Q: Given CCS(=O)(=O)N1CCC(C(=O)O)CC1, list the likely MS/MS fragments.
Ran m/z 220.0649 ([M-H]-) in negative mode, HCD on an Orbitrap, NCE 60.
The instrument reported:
63.9619 100 O2S-
64.9698 26 HO2S-
93.0011 13 C2H5O2S-
128.0711 7 C6H10NO2-
79.9807 6 H2NO2S-
108.0120 3 C2H6NO2S-
91.9806 2 CH2NO2S-
